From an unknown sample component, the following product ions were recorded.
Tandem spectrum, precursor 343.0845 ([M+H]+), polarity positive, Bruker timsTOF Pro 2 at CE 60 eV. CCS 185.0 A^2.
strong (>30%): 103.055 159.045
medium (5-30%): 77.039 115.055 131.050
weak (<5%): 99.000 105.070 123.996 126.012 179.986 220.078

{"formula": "C18H15ClN2O3", "smiles": "CNC(=O)c1cc(NC(=O)c2oc3ccccc3c2C)ccc1Cl", "name": "N-[4-chloro-3-(methylcarbamoyl)phenyl]-3-methyl-1-benzofuran-2-carboxamide"}
